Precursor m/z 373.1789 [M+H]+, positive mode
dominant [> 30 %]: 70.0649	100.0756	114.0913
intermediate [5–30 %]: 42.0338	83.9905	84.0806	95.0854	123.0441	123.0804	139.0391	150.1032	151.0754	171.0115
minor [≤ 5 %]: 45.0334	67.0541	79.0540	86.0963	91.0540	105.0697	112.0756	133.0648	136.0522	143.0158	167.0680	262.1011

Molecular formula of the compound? C17H28N2O5S. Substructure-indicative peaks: 100.0756 = methylene-morpholinium. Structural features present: tertiary amine; sulfonamide; benzene ring; morpholine. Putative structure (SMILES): CCOc1cc(S(=O)(=O)NCCN2CCOCC2)c(OCC)cc1C. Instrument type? Orbitrap ID-X. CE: 60% (normalized).
